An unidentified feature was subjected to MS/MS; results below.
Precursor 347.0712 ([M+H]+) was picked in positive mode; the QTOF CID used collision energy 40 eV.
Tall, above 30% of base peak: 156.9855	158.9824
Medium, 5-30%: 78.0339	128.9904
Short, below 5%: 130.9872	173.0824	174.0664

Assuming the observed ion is [M+H]+, M is 347.0712 - 1.0073 = 346.0639 Da.
Taking C16H12ClFN4O2 from the 123 candidates at 10 ppm (+1.9 ppm error, RDBE 12).
Main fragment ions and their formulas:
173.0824 C9H9N4+, loss of C7H4ClFO2
156.9855 C7H3ClFO+, loss of C9H10N4O
128.9904 C6H3ClF+, loss of C10H10N4O2
78.0339 C5H4N+, loss of C11H9ClFN3O2
Bond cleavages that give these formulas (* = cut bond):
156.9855 *C(=O)c1ccc(Cl)cc1F
128.9904 *c1ccc(Cl)cc1F
78.0339 *c1ccccn1
The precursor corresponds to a C16H12ClFN4O2 species with structure O=C(NCCc1noc(-c2ccccn2)n1)c1ccc(Cl)cc1F.
